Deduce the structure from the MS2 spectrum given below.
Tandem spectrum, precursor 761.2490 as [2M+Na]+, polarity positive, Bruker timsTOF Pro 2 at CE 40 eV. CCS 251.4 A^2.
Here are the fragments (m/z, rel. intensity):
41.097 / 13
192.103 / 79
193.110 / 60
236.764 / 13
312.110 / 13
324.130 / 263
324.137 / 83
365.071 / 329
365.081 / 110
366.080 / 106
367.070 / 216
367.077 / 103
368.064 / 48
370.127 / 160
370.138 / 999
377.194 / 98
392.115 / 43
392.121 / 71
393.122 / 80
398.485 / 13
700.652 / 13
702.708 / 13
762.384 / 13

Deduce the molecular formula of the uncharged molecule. C17H18F3N3O3
Structure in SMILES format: n1c(C(F)(F)F)c(C)cn1C(C)(C)C(=O)Nc1cccc(CC(=O)O)c1
